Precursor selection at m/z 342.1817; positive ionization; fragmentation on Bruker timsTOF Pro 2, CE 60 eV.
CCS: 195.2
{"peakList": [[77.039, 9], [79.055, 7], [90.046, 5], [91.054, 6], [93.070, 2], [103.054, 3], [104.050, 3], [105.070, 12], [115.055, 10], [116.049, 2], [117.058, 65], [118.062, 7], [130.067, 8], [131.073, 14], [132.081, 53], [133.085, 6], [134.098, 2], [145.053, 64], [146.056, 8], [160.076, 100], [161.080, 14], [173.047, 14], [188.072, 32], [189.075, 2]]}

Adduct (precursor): [M+H]+. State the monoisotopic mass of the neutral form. 341.1739. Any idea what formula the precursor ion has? C19H24N3O3+. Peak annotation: 160.076 C10H10NO+, 145.053 C9H7NO+, 117.058 C8H7N+. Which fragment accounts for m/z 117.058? C8H7N+. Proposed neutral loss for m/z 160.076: C9H14N2O2. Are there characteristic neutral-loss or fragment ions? 77.039 = phenyl. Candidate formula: C19H23N3O3. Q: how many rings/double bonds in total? 10. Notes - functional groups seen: amide; lactam; benzene ring. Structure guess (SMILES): CC1(C)C(=O)Nc2cc(C(=O)NC3CCC(=O)NC3C3CC3)ccc21.
